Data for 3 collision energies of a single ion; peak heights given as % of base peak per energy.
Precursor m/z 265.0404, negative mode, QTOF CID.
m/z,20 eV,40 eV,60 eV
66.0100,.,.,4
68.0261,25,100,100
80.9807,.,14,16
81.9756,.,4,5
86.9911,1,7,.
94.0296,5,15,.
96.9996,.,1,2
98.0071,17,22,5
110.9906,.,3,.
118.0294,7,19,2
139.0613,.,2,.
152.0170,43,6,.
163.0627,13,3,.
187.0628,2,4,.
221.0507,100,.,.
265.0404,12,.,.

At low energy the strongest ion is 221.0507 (C9H9N4OS-), but at high energy 68.0261 (C2H2N3-) outgrows it.
adduct	[M-H]-
fragments	221.0507 C9H9N4OS-, 152.0170 C7H6NOS-, 98.0071 C4H4NS-, 80.9807 C4HS-, 68.0261 C2H2N3-
formula	C10H10N4O3S
smiles	O=C(CCn1cncn1)Nc1cc(C(=O)O)cs1
